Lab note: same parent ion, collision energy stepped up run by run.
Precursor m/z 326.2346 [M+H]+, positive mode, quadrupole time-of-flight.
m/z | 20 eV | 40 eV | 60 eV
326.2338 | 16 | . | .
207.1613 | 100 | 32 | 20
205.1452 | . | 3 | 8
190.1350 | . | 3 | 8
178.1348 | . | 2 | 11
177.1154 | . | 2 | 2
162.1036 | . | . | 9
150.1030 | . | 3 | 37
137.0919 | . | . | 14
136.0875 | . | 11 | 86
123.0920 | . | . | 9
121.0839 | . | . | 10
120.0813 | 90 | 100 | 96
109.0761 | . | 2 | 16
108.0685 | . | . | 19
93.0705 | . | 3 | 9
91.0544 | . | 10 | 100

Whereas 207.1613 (C11H19N4+) is the most intense fragment under gentle conditions, 91.0544 (C7H7+) prevails under harsh ones.
Fragments	207.1613 C11H19N4+, 178.1348 C10H16N3+, 150.1030 C8H12N3+, 136.0875 C7H10N3+, 120.0813 C8H10N+, 109.0761 C6H9N2+, 108.0685 C6H8N2+, 91.0544 C7H7+
Formula	C19H27N5
Smiles	CNc1ccccc1CNC1CCN(c2cc(C)nc(C)n2)CC1
